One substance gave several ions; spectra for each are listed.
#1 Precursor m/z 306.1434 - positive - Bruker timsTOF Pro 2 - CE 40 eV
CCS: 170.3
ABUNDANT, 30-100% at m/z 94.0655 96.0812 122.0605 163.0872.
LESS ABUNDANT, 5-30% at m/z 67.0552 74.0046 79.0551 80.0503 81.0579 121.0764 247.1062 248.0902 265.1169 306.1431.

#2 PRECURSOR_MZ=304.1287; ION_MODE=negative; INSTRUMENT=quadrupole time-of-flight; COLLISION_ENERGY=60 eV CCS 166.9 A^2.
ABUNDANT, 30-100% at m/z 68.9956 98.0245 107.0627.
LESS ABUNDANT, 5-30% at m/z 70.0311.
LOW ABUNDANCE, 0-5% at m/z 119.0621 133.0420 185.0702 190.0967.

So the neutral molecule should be 305.1361 from 306.1434 as [M+H]+; 305.1360 from 304.1287 as [M-H]-.
Formula: C13H18F3N3O2
Fragment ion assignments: from the [M-H]- precursor, 98.0245 C4H4NO2-, 70.0311 C3H4NO-, 68.9956 CF3-
Give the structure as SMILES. Cc1ncc(C(=O)NCC(C)(O)C(F)(F)F)c(C(C)C)n1
Which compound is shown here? 2-methyl-4-(propan-2-yl)-N-(3,3,3-trifluoro-2-hydroxy-2-methylpropyl)pyrimidine-5-carboxamide
